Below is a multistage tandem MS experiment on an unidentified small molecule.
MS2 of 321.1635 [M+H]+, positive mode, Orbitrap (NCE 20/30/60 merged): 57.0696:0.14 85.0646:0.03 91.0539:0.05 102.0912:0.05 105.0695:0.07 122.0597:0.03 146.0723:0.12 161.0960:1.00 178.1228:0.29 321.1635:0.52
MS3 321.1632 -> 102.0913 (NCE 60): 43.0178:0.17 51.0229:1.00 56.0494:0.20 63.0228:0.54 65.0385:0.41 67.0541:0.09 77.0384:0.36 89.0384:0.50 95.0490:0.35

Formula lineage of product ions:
C17H25N2O2S+ -(C12H13NOS)-> C5H12NO+
Give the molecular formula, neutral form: C17H24N2O2S
Write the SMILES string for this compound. CC(C)(C)c1ccc(C(=O)NC(=S)NCC2CCCO2)cc1
